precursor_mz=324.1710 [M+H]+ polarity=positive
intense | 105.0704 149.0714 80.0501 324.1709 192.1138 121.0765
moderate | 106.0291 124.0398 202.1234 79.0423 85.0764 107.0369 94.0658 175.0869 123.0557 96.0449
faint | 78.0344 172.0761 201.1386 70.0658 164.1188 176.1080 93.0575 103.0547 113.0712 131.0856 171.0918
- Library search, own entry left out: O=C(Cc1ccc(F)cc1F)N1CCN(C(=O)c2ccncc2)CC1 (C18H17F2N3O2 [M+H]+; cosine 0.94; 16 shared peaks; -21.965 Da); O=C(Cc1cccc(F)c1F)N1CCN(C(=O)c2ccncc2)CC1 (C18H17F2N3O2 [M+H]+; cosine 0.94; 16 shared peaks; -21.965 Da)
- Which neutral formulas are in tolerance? C19H21N3O2 (+1.1 ppm), C14H24F3N3S (-1.8 ppm), C17H26NO3P (-4.0 ppm); 29 CHNOPSFCl formulas within 10 ppm
- Which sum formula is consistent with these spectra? C19H21N3O2
- Deduce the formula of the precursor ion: C19H22N3O2+
- Major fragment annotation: 149.0714 C8H9N2O+; 105.0704 C8H9+; 80.0501 C5H6N+
- RDB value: 11
- In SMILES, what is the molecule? Cc1ccccc1CC(=O)N1CCN(C(=O)c2ccncc2)CC1
- Which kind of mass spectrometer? Bruker timsTOF Pro 2
- Energy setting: 40 eV
- CCS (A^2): 176.7
